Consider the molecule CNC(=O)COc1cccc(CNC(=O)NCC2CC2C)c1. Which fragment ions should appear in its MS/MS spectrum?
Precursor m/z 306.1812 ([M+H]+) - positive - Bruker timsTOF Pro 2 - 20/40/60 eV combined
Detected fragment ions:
69.0697   42 (C5H9+), 77.0385   117 (C6H5+), 79.0542   39 (C6H7+), 86.0964   125 (C5H12N+), 91.0542   212 (C7H7+), 93.0696   90 (C7H9+), 107.0492   447 (C7H7O+), 121.0652   334 (C8H9O+), 162.0557   60 (C9H8NO2+), 178.0869   1000 (C10H12NO2+), 190.0512   21 (C10H8NO3+), 195.1134   150 (C10H15N2O2+), 221.0927   238 (C11H13N2O3+), 306.1816   463 (C16H24N3O3+)
